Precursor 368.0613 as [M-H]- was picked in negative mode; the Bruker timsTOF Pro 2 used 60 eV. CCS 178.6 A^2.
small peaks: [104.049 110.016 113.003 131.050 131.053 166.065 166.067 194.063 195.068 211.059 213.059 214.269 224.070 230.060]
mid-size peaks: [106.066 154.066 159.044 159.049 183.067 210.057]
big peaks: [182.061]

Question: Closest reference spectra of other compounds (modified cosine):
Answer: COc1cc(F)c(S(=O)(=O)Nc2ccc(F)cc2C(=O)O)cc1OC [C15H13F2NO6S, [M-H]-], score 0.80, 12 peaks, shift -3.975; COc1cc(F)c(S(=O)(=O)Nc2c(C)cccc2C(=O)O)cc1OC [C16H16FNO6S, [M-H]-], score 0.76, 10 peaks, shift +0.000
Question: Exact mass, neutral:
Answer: 369.0682
Question: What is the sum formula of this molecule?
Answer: C16H16FNO6S
Question: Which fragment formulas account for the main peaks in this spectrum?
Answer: 106.066 C7H8N-
Question: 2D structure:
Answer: COc1cc(F)c(S(=O)(=O)Nc2ccc(C)cc2C(=O)O)cc1OC
